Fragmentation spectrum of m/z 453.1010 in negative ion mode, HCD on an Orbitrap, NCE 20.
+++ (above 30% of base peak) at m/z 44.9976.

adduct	[M+HCOO]-
formula	C18H21ClN4O3S
smiles	C1CC1c1ccc(N2CC(N(C)S(=O)(=O)c3ccc(OC)c(Cl)c3)C2)nn1
